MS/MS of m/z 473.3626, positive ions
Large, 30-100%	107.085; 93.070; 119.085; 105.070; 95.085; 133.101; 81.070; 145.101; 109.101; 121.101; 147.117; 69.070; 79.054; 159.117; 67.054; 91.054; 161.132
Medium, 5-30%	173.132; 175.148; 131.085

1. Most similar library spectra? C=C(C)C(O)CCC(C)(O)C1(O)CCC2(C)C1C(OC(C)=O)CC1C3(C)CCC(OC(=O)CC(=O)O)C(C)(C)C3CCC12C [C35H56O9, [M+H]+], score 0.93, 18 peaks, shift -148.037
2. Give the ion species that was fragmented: [M+H]+
3. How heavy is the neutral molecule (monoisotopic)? 472.3553
4. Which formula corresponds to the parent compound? C30H48O4
5. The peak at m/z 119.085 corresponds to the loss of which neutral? C21H38O4
6. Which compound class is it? Cucurbitacins
7. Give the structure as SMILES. CC(C(O)C=CC(C)(C)O)C1CCC2(C)C3C(=O)C=C4C(CCC(O)C4(C)C)C3(C)CCC12C
8. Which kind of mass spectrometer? Orbitrap ID-X
9. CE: 60% (normalized)
